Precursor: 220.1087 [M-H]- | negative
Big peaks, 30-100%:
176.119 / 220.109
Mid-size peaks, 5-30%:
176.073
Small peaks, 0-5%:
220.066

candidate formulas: C6H16ClN7 (+1.8 ppm), C11H15N3O2 (-2.0 ppm)
formula: C11H15N3O2
neutral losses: CO2 (carbon dioxide) to 176.119
smiles: CN1CCN(c2cc(C(=O)O)ccn2)CC1
instrument: Orbitrap ID-X
collision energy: stepped or merged NCE 20/30/60
